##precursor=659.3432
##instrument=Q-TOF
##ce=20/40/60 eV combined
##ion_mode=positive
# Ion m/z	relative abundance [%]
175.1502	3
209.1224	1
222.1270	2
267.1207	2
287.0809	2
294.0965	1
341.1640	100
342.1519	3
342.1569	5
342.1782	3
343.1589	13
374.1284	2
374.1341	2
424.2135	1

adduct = [2M+Na]+
formula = C18H26N2OS
groups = amide, secondary amine, thioether, benzene ring, pyrrolidine
smiles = CC(C)C(=O)N1CCC(NC2CCCSc3ccccc32)C1
